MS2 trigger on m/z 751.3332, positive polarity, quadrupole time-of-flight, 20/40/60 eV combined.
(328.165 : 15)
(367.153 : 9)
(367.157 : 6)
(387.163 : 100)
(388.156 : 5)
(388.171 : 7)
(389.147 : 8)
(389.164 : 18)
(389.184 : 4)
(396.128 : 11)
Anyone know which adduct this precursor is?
[2M+Na]+
Which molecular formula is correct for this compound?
C18H25FN4OS
